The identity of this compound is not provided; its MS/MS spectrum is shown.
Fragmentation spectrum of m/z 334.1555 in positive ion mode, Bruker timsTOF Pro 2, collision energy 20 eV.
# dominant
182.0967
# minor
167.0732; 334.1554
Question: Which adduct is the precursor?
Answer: [M+H]+
Question: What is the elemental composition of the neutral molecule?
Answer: C20H19N3O2
Question: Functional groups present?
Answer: amide; benzene ring; pyridine
Question: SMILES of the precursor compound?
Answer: Cc1cccc(C(NC(=O)c2cc(C3CC3)on2)c2ccccn2)c1
Question: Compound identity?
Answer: 5-cyclopropyl-N-[(3-methylphenyl)(pyridin-2-yl)methyl]-1,2-oxazole-3-carboxamide
